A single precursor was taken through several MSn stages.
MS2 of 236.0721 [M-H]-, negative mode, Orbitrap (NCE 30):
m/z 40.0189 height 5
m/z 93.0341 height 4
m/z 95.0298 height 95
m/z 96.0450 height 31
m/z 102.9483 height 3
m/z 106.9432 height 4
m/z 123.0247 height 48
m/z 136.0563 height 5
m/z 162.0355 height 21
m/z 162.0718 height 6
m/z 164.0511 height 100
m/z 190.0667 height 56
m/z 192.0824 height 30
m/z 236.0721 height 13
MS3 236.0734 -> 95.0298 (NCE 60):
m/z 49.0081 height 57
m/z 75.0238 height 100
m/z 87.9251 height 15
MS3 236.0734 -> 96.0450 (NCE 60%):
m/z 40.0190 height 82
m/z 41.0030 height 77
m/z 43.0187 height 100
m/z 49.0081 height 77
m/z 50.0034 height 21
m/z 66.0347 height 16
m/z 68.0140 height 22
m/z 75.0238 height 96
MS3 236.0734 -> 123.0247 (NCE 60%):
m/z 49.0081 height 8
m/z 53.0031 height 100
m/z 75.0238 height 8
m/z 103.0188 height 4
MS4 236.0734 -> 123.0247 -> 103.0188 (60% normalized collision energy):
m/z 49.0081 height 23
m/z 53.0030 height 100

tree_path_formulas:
C12H11FNO3- -(C6H7NO3)-> C6H4F-
C12H11FNO3- -(C7H5FO2)-> C5H6NO-
C12H11FNO3- -(C5H7NO2)-> C7H4FO- -(FH)-> C7H3O-
Question: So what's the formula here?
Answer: C12H12FNO3
Question: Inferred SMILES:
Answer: O=C(O)C1CCCN1C(=O)c1ccc(F)cc1
